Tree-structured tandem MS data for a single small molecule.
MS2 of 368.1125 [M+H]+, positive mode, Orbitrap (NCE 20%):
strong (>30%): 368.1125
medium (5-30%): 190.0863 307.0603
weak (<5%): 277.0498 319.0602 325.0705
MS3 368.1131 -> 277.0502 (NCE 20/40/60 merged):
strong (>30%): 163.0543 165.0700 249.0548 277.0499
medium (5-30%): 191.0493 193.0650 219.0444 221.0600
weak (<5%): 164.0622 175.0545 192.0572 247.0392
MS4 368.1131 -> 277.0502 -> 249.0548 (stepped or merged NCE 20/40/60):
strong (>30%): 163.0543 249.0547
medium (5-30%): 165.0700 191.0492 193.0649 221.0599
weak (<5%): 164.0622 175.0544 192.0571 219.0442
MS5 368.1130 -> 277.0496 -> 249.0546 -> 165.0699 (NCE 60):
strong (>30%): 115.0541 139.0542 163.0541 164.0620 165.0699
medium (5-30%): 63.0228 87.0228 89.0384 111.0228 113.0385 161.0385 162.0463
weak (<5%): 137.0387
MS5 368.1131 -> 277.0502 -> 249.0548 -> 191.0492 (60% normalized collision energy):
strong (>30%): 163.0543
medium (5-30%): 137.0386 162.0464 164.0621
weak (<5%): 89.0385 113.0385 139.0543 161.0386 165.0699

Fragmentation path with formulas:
C20H18NO6+ -(C3H9NO2)-> C17H9O4+ -(CO)-> C16H9O3+ -(C2H2O2)-> C14H7O+
1. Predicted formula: C20H17NO6
2. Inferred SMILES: O1COc2ccc3c(c21)C(=O)OC3C1c2cc3c(cc2CCN1C)OCO3
3. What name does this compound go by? bicuculline
